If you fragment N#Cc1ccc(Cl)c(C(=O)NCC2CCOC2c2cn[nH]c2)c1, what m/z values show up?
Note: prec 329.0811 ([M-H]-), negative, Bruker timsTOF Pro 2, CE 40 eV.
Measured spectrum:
72.009(130)|106.053(22)|107.062(148)|119.062(25)|135.056(999)|135.995(92)|137.072(238)|148.088(37)|148.099(21)|162.068(77)|164.048(24)|192.078(479)
